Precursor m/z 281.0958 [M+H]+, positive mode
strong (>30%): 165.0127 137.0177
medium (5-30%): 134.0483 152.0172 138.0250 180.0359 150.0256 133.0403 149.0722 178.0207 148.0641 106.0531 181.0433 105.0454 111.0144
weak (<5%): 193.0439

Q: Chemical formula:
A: C13H16N2O3S
Q: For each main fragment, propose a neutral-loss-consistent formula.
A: 180.0359 C8H8N2OS+, 165.0127 C7H5N2OS+, 150.0256 C7H6N2S+, 149.0722 C8H9N2O+, 138.0250 C6H6N2S+, 137.0177 C6H5N2S+, 134.0483 C7H6N2O+, 133.0403 C7H5N2O+
Q: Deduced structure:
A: c12ccc(OC)cc1[nH]c(SCC1COCOC1)n2
Q: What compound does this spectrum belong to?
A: 2-{[(1,3-dioxan-5-yl)methyl]sulfanyl}-6-methoxy-1H-1,3-benzodiazole
Q: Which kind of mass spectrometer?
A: Bruker timsTOF Pro 2
Q: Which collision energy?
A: 60 eV
Q: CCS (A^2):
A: 160.2
